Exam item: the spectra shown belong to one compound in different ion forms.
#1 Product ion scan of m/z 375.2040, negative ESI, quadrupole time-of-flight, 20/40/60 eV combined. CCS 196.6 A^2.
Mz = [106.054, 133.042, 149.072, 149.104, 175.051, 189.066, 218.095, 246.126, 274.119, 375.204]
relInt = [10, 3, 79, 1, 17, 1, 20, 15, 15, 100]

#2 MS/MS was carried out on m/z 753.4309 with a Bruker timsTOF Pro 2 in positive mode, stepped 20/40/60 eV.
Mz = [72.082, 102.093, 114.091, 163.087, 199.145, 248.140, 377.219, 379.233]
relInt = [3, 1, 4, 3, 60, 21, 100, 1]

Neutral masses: 376.2113 from 375.2040 as [M-H]-; 376.2118 from 753.4309 as [2M+H]+.
State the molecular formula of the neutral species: C19H28N4O4. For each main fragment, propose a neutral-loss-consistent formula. from the [M-H]- precursor, 274.119 C14H16N3O3-, 246.126 C13H16N3O2-, 218.095 C11H12N3O2-, 175.051 C9H7N2O2-, 149.072 C8H9N2O-. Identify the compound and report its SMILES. CCN(CC(=O)Nc1ccc(NC(C)=O)cc1)CC(=O)N1CCOC(C)C1.
